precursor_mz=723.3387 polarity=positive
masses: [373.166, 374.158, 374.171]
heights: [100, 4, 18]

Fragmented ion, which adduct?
[2M+Na]+
Suggest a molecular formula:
C17H23FN4O3
Which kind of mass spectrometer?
Bruker timsTOF Pro 2
Collision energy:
20 eV
Collision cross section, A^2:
265.4
